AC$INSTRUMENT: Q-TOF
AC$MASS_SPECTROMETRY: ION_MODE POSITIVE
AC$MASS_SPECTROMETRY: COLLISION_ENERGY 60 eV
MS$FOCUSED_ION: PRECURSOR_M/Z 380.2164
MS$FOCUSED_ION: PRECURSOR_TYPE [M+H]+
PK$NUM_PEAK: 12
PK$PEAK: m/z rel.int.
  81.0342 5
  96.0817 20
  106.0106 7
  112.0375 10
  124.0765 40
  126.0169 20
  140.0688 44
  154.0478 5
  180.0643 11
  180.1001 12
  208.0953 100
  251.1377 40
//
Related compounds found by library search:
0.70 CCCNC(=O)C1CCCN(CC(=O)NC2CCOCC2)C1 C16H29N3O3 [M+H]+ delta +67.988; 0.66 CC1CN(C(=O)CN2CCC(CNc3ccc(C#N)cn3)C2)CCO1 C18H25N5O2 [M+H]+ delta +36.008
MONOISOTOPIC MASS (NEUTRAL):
379.2083
Possible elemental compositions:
C10H28F3N9OS (+0.4 ppm), C14H30ClN7O3 (-2.0 ppm), C17H28F3N3O3 (+2.2 ppm), C15H30F5N3S (+2.8 ppm), C20H33N3S2 (-6.5 ppm); 47 CHNOPSFCl formulas within 10 ppm
Neutral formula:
C17H28F3N3O3
Q: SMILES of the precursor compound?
CCN(CC(F)(F)F)C(=O)C1CCCN(CC(=O)NC2CCOCC2)C1
